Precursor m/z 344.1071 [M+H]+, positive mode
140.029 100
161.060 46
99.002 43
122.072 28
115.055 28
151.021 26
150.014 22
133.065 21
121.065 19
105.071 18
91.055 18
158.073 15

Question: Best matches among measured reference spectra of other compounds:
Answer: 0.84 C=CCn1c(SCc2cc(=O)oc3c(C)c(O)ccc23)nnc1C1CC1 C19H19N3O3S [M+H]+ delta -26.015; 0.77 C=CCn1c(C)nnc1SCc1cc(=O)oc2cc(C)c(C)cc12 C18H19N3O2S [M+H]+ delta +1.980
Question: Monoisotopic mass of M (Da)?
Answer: 343.0991
Question: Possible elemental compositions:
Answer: C17H17N3O3S (+2.2 ppm), C16H20Cl2FN3 (-5.9 ppm), C10H14FN9O2S (+6.7 ppm), C11H22NO9P (-9.9 ppm); 78 CHNOPSFCl formulas within 10 ppm
Question: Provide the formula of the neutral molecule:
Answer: C17H17N3O3S
Question: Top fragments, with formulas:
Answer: 161.060 C10H9O2+, 150.014 C6H4N3S+, 140.029 C5H6N3S+, 133.065 C9H9O+, 122.072 C6H8N3+, 115.055 C9H7+, 99.002 C3H3N2S+
Question: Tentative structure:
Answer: C=CCn1c(C)nnc1SCc1cc(=O)oc2c(C)c(O)ccc12
Question: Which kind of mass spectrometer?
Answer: Bruker timsTOF Pro 2
Question: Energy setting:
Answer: 60 eV
Question: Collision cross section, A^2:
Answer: 175.3
